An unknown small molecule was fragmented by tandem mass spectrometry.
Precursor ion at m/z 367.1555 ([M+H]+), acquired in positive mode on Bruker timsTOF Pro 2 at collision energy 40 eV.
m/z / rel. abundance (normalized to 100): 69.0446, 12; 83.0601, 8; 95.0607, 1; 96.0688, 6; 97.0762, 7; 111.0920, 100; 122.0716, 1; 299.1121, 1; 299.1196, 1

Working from [M+H]+: M = 367.1555 - 1.0073 = 366.1482 Da.
Only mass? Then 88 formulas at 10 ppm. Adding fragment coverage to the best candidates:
C15H22N6O3S +2.2 ppm, 99%
C13H27N4O4PS -2.3 ppm, 100%
C13H24F2N6S2 +2.8 ppm, 100%
The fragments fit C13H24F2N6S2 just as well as C15H22N6O3S, but the true formula is C15H22N6O3S (+2.2 ppm, RDBE 8).
Fragment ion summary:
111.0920 C6H11N2+, loss of C9H12N4O3S
97.0762 C5H9N2+, loss of C10H14N4O3S
96.0688 C5H8N2+, loss of C10H15N4O3S
83.0601 C4H7N2+, loss of C11H16N4O3S
69.0446 C3H5N2+, loss of C12H18N4O3S
The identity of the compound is CCN1CCN(S(=O)(=O)c2cc(C(N)=O)n(C)c2)CC1c1ncc[nH]1, formula C15H22N6O3S.
